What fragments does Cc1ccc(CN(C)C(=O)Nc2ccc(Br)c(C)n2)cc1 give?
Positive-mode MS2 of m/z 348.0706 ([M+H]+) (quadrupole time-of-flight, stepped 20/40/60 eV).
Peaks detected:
77.039 / 7 <C6H5+> | 79.055 / 8 <C6H7+> | 103.055 / 6 <C8H7+> | 105.071 / 100 <C8H9+> | 169.960 / 3 <C6H5BrN+> | 212.966 / 5 <C7H6BrN2O+> | 291.050 / 6 | 348.071 / 7 <C16H19BrN3O+>
Collision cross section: 173.3
